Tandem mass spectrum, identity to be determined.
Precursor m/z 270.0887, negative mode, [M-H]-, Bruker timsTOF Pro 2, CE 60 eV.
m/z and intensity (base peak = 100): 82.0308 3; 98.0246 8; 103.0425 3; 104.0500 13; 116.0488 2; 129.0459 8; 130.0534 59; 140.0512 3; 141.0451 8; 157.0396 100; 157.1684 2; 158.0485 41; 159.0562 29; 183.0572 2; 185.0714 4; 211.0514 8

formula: C14H13N3O3
groups: amide, lactam, benzene ring
smiles: O=C1CC(C(=O)Nc2ccc(-c3cnco3)cc2)CN1
